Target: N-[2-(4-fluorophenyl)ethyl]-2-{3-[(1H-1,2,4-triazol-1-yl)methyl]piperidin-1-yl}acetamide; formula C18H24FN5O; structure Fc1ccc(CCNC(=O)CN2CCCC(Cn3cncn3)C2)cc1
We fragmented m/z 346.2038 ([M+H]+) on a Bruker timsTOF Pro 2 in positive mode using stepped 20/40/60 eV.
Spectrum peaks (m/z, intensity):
346.2046=98 [C18H25FN5O+]
277.1714=13 [C16H22FN2O+]
223.1242=6 [C12H16FN2O+]
179.1297=100
152.0872=12 [C9H11FN+]
136.0875=13 [C7H10N3+]
123.0607=14 [C8H8F+]
110.0967=21 [C7H12N+]
103.0545=3 [C8H7+]
67.0540=2 [C5H7+]
CCS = 179.9
